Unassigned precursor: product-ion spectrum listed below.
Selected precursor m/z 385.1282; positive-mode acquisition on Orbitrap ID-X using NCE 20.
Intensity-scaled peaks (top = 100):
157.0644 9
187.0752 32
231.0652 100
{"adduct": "[M+H]+", "formula": "C21H20O7", "class": "Lignan lactones", "smiles": "COc1cc(C2c3cc4c(cc3CC3COC(=O)C32)OCO4)cc(OC)c1O", "name": "4'-Demethyldeoxypodophyllotoxin", "main_family": "Berberidaceae"}
